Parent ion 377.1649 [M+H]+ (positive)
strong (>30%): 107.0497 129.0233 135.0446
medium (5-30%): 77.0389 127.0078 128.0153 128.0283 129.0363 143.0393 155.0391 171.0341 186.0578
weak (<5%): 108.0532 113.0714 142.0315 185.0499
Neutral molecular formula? C18H24N4O3S. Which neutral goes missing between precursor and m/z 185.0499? C12H16O2. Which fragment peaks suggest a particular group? 77.0389 = phenyl. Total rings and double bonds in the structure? 9. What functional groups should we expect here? carboxylic acid, thioether, benzene ring, morpholine. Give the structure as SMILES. CC(C)Cn1c(SCc2ccc(C(=O)O)cc2)nnc1N1CCOCC1. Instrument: Bruker timsTOF Pro 2. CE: 60 eV. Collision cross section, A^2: 187.0.
